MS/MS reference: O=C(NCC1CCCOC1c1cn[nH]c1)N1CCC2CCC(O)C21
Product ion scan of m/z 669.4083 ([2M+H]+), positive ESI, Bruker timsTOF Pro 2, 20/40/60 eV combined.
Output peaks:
**>30%** 335.208, 183.113, 154.087
**5-30%** 171.113, 165.103, 153.102
CCS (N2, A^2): 260.6
